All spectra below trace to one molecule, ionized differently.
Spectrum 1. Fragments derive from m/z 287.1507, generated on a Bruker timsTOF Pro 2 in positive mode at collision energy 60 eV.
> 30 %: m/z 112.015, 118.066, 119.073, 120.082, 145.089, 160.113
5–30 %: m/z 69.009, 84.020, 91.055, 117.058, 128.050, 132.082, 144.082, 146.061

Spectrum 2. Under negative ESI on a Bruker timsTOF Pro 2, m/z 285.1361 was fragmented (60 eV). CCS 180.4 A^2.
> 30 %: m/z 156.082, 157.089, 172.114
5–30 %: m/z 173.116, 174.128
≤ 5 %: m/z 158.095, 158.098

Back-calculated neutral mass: 286.1434 from 287.1507 as [M+H]+, 286.1434 from 285.1361 as [M-H]-.
Best-fit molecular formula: C15H18N4O2. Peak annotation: from the [M-H]- precursor, 174.128 C12H16N-; 172.114 C12H14N-; 157.089 C11H11N-; 156.082 C11H10N-. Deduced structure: CC(C)(C)c1ccc2c(c1)CCN2C(=O)c1nc(=O)[nH][nH]1.
